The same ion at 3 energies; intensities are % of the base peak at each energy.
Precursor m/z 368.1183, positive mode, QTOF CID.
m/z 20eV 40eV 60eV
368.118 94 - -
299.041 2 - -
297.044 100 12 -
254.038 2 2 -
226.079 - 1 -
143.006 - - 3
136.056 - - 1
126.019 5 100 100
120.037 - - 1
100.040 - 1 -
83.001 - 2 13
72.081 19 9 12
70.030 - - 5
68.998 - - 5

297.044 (C13H11ClFN2O3+) is most intense at low collision energy but is overtaken by 126.019 (C5H4NO3+) at high collision energy.
{"adduct": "[M+H]+", "formula": "C17H19ClFN3O3", "smiles": "COc1cc(C(=O)NCC(c2c(F)cccc2Cl)N2CCCC2)on1"}
